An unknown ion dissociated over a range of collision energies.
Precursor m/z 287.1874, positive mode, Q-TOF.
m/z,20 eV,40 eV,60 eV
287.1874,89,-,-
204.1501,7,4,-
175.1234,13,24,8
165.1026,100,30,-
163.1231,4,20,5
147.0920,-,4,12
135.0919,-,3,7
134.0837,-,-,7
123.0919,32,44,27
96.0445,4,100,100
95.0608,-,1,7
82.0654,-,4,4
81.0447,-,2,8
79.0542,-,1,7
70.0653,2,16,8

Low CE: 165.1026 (C9H13N2O+) most intense. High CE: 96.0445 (C5H6NO+) most intense.
{"adduct": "[M+H]+", "fragments": "175.1234 C11H15N2+; 165.1026 C9H13N2O+; 163.1231 C10H15N2+; 147.0920 C9H11N2+; 123.0919 C7H11N2+; 96.0445 C5H6NO+; 70.0653 C4H8N+", "formula": "C16H22N4O", "smiles": "Cc1cnc(CN2CCCC2c2nc3c([nH]2)CCCC3)o1"}
